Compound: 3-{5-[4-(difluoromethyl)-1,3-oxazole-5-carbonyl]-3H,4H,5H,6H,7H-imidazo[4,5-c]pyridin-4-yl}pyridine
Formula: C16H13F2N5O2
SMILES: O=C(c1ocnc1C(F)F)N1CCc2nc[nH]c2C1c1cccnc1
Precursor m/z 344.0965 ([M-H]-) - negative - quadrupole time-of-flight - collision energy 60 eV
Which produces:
strong (>30%): 70.9937 118.0096 168.0557
medium (5-30%): 98.0065 141.0456 155.0502
weak (<5%): 133.0291 170.0731
